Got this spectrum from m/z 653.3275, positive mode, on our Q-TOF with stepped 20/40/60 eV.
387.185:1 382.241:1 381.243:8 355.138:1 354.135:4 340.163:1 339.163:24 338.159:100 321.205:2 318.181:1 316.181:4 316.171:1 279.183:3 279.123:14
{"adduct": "[2M+Na]+", "formula": "C16H21N5O2", "fragments": "338.159 C16H21N5NaO2+, 279.123 C14H16N4NaO+", "groups": "amide, alcohol, tertiary amine, benzene ring, piperidine", "smiles": "NC(=O)CC1(O)CCCN(Cc2nncn2-c2ccccc2)C1"}
